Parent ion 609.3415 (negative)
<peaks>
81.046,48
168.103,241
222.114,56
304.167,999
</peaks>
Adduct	[2M-H]-
Formula	C16H23N3O3
Smiles	C1(C(=O)O)CCN(C(=O)CCn2cc(C)cn2)C2CCCC12
Name	1-[3-(4-methyl-1H-pyrazol-1-yl)propanoyl]-octahydro-1H-cyclopenta[b]pyridine-4-carboxylic acid
Instrument	Bruker timsTOF Pro 2
Collision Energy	stepped 20/40/60 eV
Ccs	247.3
